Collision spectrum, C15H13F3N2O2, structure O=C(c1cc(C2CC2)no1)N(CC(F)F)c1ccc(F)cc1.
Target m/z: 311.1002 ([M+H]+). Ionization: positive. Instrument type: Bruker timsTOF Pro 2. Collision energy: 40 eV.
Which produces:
big peaks, over 30%: [174.053 [C8H7F3N+] 154.047 124.056 127.036 137.028]
mid-size peaks, 5 to 30%: [202.048 [C9H7F3NO+] 134.041 108.045]
